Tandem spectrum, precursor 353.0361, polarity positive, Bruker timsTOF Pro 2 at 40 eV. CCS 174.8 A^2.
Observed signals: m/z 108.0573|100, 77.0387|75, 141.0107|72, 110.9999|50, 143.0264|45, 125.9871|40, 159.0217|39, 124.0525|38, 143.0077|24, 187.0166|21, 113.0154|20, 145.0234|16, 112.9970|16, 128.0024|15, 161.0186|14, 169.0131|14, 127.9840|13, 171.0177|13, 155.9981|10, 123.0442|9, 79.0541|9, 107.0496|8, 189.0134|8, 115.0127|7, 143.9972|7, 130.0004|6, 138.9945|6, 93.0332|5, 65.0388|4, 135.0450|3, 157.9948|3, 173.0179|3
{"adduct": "[M+H]+", "formula": "C15H13ClN2O4S", "precursor_ion": "C15H14ClN2O4S+", "fragments": "143.0264 C7H8ClO+; 141.0107 C7H6ClO+; 138.9945 C7H4ClO+; 123.0442 C7H7O2+; 113.0154 C6H6Cl+; 110.9999 C6H4Cl+; 107.0496 C7H7O+; 77.0387 C6H5+", "smiles": "COc1cc(S(=O)(=O)n2cnc3ccccc32)c(OC)cc1Cl"}
